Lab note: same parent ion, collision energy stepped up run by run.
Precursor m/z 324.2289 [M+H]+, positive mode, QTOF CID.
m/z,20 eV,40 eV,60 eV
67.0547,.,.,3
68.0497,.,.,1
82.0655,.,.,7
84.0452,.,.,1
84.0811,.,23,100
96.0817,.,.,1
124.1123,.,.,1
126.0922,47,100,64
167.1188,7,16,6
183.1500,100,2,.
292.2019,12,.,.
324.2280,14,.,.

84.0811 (C5H10N+) becomes the base peak at high energy, while 183.1500 (C10H19N2O+) holds that role at low energy.
Fragment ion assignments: 292.2019 C16H26N3O2+, 183.1500 C10H19N2O+, 167.1188 C9H15N2O+, 126.0922 C7H12NO+, 84.0811 C5H10N+. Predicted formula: C17H29N3O3. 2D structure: COC1(CNC(=O)N2CCCC2CN(C(C)=O)C2CC2)CCC1.
